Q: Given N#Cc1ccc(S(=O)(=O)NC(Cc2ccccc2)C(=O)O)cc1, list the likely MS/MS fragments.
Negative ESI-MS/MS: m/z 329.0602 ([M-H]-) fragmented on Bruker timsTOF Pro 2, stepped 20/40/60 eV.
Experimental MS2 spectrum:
102.035[90]
117.046[31]
118.030[65]
165.997[100]
181.008[34]
329.061[37]
